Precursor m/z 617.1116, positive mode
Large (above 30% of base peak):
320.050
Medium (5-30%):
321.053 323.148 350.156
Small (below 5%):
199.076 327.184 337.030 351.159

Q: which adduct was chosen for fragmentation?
[2M+Na]+
neutral_monoisotopic_mass:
297.0606
Which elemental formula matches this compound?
C12H15N3O2S2
Q: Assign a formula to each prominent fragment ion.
320.050 C12H15N3NaO2S2+
Which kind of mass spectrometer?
Bruker timsTOF Pro 2
Energy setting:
20/40/60 eV combined
Collision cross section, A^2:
290.8
